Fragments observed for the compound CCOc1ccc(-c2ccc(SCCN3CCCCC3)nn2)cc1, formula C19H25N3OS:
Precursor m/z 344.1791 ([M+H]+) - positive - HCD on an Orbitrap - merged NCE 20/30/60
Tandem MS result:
DOMINANT (>30%) | 112.1117 [C7H14N+],259.0902 [C14H15N2OS+],344.1796 [C19H26N3OS+]
INTERMEDIATE (5-30%) | 69.0695 [C5H9+],230.0507 [C12H10N2OS+],231.0586 [C12H11N2OS+]
MINOR (<5%) | 56.0492 [C3H6N+],84.0804 [C5H10N+],112.0211
